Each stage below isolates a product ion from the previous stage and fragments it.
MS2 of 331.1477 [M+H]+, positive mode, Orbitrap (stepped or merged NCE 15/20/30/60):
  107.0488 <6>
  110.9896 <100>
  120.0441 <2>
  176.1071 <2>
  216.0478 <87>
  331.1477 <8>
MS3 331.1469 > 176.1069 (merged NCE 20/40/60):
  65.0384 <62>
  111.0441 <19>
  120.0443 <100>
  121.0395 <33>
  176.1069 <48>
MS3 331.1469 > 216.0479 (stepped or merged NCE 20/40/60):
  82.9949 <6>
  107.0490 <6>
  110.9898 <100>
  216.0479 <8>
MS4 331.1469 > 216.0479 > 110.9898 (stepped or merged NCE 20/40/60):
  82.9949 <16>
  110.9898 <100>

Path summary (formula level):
C18H23N2O2S+ -(C7H9NOS)-> C11H14NO+
C18H23N2O2S+ -(C6H13NO)-> C12H10NOS+ -(C7H7N)-> C5H3OS+
FORMULA	C18H22N2O2S
SMILES	CC1CN(Cc2ccc(NC(=O)c3cccs3)cc2)CC(C)O1
NAME	N-{4-[(2,6-dimethylmorpholin-4-yl)methyl]phenyl}thiophene-2-carboxamide
